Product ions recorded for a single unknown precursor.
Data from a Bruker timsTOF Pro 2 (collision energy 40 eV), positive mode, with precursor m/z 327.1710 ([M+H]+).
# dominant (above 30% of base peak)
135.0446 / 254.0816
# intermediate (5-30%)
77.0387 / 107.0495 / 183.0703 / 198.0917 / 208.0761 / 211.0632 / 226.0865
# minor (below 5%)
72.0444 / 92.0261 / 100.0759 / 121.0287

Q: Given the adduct [M+H]+, what is the neutral mass? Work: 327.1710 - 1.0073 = 326.1637 Da.
Candidates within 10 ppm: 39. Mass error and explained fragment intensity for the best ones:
C19H22N2O3 +2.1 ppm, 97%
C13H23N6O2P +5.3 ppm, 75%
C12H19FN8O2 +6.8 ppm, 78%
Going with C19H22N2O3 here - most fragments fit it, +2.1 ppm off, RDBE 10.
Annotated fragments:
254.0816 C15H12NO3+, loss of diethylamine (C4H11N)
226.0865 C14H12NO2+, loss of C5H11NO
211.0632 C13H9NO2+, loss of C6H14NO
208.0761 C14H10NO+, loss of C5H13NO2
198.0917 C13H12NO+, loss of C6H11NO2
135.0446 C8H7O2+, loss of C11H16N2O; methylenedioxybenzyl or methoxybenzoyl
107.0495 C7H7O+, loss of C12H16N2O2
77.0387 C6H5+, loss of C13H18N2O3; phenyl
72.0444 C3H6NO+, loss of C16H17NO2
These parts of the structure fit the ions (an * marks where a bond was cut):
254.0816 *C(=O)c1cccc(NC(=O)c2ccccc2OC)c1
226.0865 *c1cccc(NC(=O)c2ccccc2OC)c1
211.0632 *Oc1ccccc1C(=O)Nc1cccc(*)c1
198.0917 *c1cccc(NC(=O)c2ccccc2*)c1
Identified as CCN(CC)C(=O)c1cccc(NC(=O)c2ccccc2OC)c1 (molecular formula C19H22N2O3).
